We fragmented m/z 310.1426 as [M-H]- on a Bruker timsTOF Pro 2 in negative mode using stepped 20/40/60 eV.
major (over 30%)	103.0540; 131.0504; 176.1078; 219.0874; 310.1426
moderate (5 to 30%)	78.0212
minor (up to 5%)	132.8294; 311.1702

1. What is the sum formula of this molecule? C15H17N7O
2. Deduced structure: CN(C)C(=O)C(Cc1ccccc1)Nc1ccc2nnnn2n1
3. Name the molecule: N,N-dimethyl-3-phenyl-2-({[1,2,3,4]tetrazolo[1,5-b]pyridazin-6-yl}amino)propanamide
